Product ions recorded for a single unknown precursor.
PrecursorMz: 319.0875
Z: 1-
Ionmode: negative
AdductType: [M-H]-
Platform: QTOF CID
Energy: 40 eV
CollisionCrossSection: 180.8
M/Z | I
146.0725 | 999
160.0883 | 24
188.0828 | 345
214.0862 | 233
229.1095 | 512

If [M-H]- is correct, the neutral compound is 319.0875 + 1.0073 = 320.0948 Da.
Mass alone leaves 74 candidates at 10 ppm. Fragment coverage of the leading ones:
C9H19F2N2O6P -0.3 ppm, 100%
C14H16N4O3S +1.5 ppm, 100%
C11H17FN4O4S -2.1 ppm, 100%
C13H18ClFN2O4 +2.7 ppm, 100%
Tied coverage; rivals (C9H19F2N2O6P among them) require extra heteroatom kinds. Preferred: C14H16N4O3S, +1.5 ppm, RDBE 9.
Product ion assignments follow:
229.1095 C12H13N4O-, loss of C2H2O2S
146.0725 C8H8N3-, loss of C6H7NO3S
Output: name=3-{1,3-dimethyl-1H-pyrazolo[3,4-b]pyridine-5-amido}thiolane-3-carboxylic acid; formula=C14H16N4O3S; smiles=Cc1nn(C)c2ncc(C(=O)NC3(C(=O)O)CCSC3)cc12
